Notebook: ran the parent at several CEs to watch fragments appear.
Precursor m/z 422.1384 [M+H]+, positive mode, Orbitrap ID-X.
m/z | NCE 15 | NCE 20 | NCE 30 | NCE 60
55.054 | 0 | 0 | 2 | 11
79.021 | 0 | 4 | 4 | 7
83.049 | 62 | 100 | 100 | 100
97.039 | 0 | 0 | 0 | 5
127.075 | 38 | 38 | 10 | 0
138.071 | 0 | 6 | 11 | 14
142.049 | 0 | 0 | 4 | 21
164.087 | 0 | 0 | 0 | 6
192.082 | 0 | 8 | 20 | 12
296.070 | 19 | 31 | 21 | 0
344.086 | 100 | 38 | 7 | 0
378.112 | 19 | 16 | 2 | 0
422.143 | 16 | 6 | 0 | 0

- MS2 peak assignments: 378.112 C17H20N3O5S+, 296.070 C12H14N3O4S+, 142.049 C6H8NO3+, 127.075 C7H11O2+, 83.049 C5H7O+, 55.054 C4H7+
- Molecular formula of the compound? C19H23N3O6S
- Resolved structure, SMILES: Cc1ccc(S(=O)(=O)CCc2noc(C(=O)N3CCC4(CC3)OCCO4)n2)cc1
- Compound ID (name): 8-{3-[2-(4-METHYLBENZENESULFONYL)ETHYL]-1,2,4-OXADIAZOLE-5-CARBONYL}-1,4-DIOXA-8-AZASPIRO[4.5]DECANE
